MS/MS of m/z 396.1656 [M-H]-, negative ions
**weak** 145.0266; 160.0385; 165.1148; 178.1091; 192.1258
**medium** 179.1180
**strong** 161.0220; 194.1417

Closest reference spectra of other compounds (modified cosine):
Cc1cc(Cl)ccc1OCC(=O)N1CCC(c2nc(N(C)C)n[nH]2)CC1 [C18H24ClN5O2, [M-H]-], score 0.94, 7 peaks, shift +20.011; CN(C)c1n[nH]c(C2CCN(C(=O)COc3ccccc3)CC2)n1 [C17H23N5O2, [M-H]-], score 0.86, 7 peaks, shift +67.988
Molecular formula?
C18H22F3N5O2
SMILES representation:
CN(C)c1n[nH]c(C2CCN(C(=O)COc3cccc(C(F)(F)F)c3)CC2)n1
Instrument:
Bruker timsTOF Pro 2
Collision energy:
40 eV
CCS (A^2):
197.1
